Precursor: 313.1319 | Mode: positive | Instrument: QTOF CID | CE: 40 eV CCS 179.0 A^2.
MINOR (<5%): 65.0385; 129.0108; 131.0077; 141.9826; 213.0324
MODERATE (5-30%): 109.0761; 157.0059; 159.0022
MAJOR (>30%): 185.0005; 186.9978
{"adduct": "[M+H]+", "formula": "C15H21ClN2O3", "smiles": "CCOc1c(Cl)cc(C(=O)N2CCC(CN)C2)cc1OC", "name": "1-[1-(3-chloro-4-ethoxy-5-methoxybenzoyl)pyrrolidin-3-yl]methanamine"}
